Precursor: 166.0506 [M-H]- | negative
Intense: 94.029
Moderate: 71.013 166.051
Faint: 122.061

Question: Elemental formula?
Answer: C8H9NO3
Question: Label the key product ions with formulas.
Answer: 94.029 C5H4NO-, 71.013 C3H3O2-
Question: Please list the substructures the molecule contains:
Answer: carboxylic acid; pyridine
Question: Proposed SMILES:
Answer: CC(Oc1cccnc1)C(=O)O
Question: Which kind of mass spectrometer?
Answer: Orbitrap ID-X
Question: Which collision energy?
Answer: NCE 15%
